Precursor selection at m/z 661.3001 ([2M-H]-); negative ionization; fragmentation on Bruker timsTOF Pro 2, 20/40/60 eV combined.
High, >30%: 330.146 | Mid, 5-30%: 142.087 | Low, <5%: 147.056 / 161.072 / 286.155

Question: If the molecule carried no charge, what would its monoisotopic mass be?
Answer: 331.1532
Question: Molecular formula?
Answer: C17H21N3O4
Question: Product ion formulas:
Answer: 330.146 C17H20N3O4-, 286.155 C16H20N3O2-, 142.087 C7H12NO2-
Question: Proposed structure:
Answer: Cn1c(=O)n(CC(=O)NC2(C(=O)O)CCCCC2)c2ccccc21
